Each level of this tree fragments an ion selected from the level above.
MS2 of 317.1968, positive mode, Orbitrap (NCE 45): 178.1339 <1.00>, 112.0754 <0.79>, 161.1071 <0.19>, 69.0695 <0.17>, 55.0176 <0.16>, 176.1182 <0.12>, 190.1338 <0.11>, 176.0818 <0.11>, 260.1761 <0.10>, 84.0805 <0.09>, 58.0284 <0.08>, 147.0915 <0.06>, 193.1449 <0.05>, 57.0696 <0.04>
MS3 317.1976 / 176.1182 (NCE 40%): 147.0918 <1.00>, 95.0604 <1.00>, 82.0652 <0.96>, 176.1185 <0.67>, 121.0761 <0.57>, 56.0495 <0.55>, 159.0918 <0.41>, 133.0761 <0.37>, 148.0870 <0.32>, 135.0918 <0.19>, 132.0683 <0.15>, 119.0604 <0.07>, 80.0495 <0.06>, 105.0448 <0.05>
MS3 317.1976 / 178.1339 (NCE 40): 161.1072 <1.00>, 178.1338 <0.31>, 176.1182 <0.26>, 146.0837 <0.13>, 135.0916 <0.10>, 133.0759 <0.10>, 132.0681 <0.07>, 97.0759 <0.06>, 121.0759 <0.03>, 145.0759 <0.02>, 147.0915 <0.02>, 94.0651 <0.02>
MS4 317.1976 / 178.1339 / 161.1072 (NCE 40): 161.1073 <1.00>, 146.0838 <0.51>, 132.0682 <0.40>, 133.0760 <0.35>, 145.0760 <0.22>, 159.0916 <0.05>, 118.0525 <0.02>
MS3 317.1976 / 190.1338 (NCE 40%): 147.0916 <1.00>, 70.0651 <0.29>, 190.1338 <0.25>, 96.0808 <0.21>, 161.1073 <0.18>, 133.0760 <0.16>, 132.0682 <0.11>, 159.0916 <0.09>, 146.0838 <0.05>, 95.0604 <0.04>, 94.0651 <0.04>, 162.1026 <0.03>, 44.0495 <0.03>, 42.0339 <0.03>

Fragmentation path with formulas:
C17H25N4O2+, minus C7H11NO2 gives C10H14N3+
C17H25N4O2+, minus C7H9NO2 gives C10H16N3+, minus H3N gives C10H13N2+
C17H25N4O2+, minus C6H9NO2 gives C11H16N3+
adduct	[M+H]+
formula	C17H24N4O2
smiles	Cc1ccnc(C2CCN(C(=O)C3(C)CCC(=O)NC3)CC2)n1
